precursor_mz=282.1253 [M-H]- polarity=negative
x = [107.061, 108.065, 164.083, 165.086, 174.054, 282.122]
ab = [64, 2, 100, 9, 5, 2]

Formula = C16H17N3O2
Precursor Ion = C16H16N3O2-
Groups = amide; benzene ring; pyridine
Smiles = Cc1ccnc(NC(=O)CNC(=O)Cc2ccccc2)c1
Instrument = Bruker timsTOF Pro 2
Collision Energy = stepped 20/40/60 eV
Ccs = 174.3
